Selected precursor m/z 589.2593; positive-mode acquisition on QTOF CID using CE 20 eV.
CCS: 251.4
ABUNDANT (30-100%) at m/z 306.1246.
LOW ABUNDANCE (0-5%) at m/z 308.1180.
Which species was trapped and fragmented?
[2M+Na]+
How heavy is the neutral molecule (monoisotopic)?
283.1354
Which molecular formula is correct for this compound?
C13H21N3O2S
Fragment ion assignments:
306.1246 C13H21N3NaO2S+
